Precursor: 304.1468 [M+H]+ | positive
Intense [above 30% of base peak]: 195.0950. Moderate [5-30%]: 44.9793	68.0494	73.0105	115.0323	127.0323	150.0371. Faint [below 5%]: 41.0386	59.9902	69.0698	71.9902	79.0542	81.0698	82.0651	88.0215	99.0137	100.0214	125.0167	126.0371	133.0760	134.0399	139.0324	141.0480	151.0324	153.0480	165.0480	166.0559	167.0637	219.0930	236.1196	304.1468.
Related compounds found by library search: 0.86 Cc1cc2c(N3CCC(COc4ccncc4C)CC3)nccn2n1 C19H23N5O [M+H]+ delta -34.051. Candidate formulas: C18H22ClNO (+1.8 ppm), C15H23ClFNO2 (-2.0 ppm), C16H21N3OS (-3.3 ppm); 14 CHNOPSFCl formulas within 5 ppm. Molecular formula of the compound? C16H21N3OS. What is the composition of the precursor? C16H22N3OS+. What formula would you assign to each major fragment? 195.0950 C10H15N2S+, 127.0323 C5H7N2S+, 115.0323 C4H7N2S+. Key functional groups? pyridine, piperidine, thiazole. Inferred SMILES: Cc1cnc(N2CCC(COc3ncccc3C)CC2)s1. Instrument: Orbitrap ID-X, MSn scans merged into one pseudo-MS2. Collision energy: stepped or merged NCE 15/20/30/40/60.
